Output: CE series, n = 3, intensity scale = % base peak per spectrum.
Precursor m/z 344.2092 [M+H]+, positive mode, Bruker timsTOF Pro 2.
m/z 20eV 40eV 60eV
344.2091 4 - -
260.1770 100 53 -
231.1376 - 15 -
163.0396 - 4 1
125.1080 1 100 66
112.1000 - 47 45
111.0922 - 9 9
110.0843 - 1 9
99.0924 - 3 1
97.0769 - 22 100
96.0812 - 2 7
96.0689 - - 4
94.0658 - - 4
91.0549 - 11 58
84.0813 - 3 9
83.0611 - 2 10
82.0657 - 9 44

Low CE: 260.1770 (C15H22N3O+) most intense. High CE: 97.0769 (C5H9N2+) most intense.
fragments	260.1770 C15H22N3O+, 125.1080 C7H13N2+, 112.1000 C6H12N2+, 97.0769 C5H9N2+, 91.0549 C7H7+, 83.0611 C4H7N2+, 82.0657 C5H8N+
formula	C18H25N5O2
smiles	C1CN(C(C)c2nc(C)no2)CCN1CC(=O)NCc1ccccc1
name	N-benzyl-2-{4-[1-(3-methyl-1,2,4-oxadiazol-5-yl)ethyl]piperazin-1-yl}acetamide
